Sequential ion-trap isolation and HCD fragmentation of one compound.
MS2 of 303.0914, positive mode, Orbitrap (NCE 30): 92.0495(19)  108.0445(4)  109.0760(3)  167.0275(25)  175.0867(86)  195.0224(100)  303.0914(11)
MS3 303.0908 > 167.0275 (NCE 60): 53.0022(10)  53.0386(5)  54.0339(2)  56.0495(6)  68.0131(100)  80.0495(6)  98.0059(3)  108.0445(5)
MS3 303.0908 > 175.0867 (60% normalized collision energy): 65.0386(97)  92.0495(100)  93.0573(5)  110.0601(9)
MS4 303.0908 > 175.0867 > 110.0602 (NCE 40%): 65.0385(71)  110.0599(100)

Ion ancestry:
C14H15N4O2S+ -(C7H8N2O)-> C7H7N2OS+
C14H15N4O2S+ -(C4H4N2OS)-> C10H11N2O+
adduct	[M+H]+
formula	C14H14N4O2S
smiles	O=C(CC1CSc2nccc(=O)n21)NCc1cccnc1
